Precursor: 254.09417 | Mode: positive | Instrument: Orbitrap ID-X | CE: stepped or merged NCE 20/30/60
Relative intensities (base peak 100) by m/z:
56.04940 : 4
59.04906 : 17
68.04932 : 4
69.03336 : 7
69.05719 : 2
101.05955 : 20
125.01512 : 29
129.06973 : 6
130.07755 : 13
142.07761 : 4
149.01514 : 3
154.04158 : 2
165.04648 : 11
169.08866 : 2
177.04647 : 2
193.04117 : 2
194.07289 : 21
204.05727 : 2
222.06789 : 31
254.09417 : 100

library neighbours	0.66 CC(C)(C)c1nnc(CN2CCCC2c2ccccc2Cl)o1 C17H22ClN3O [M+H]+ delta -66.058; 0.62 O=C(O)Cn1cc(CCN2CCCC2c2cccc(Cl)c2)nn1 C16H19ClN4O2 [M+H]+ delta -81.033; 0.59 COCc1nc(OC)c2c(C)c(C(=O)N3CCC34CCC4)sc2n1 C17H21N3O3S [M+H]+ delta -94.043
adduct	[M+H]+
neutral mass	253.0870
candidate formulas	C13H16ClNO2 (-0.2 ppm), C8H13F2N3O4 (-2.0 ppm), C8H17Cl2N5 (+3.1 ppm), C7H11N9S (+4.3 ppm); 10 CHNOPSFCl formulas within 5 ppm
formula	C13H16ClNO2
fragments	222.06789 C12H13ClNO+; 194.07289 C11H13ClN+; 165.04648 C10H10Cl+; 130.07755 C10H10+; 125.01512 C7H6Cl+; 101.05955 C5H9O2+; 69.03336 C4H5O+; 59.04906 C3H7O+
groups	ester, methoxy, secondary amine, benzene ring, piperidine, aryl chloride
name	Methyl (3R,4R)-3-(4-chlorophenyl)piperidine-4-carboxylate
smiles	COC(=O)C1CCNCC1c1ccc(Cl)cc1
